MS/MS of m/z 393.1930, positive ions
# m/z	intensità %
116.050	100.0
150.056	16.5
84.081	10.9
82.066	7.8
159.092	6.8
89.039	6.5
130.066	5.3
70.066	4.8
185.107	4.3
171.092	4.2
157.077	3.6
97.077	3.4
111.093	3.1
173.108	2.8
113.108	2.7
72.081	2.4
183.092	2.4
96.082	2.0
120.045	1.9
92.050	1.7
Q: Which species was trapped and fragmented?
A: [M+H]+
Q: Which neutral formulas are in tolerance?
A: C22H24N4O3 (+2.3 ppm), C22H24F4N2 (-4.7 ppm), C18H30ClFN2O4 (-5.3 ppm), C17H30F2N4S2 (-5.8 ppm); 91 CHNOPSFCl formulas within 10 ppm
Q: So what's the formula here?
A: C22H24N4O3
Q: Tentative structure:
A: N#Cc1ccc(CN2CCCN(CC(=O)Nc3ccc4c(c3)OCO4)CC2)cc1
Q: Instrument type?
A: Bruker timsTOF Pro 2
Q: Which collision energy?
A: 60 eV
Q: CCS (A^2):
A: 194.4
